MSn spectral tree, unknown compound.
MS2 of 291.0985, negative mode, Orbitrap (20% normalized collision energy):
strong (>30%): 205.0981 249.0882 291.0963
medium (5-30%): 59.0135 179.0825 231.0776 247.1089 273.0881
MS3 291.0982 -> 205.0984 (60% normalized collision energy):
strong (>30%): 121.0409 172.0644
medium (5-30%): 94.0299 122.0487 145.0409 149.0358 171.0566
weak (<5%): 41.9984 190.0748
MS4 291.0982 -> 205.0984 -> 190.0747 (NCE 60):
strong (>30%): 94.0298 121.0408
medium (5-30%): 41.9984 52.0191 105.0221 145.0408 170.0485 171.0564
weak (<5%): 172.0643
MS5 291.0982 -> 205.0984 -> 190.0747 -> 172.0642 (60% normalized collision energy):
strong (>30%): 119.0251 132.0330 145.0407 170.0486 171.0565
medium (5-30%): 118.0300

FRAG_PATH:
C14H15N2O5- -(C3H2O3)-> C11H13N2O2- -(CH3)-> C10H10N2O2- -(H2O)-> C10H8N2O-
Name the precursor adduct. [M-H]-
Molecular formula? C14H16N2O5
Structure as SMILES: COc1ccc(NC(C)=O)c(NC(=O)C2CC2C(=O)O)c1
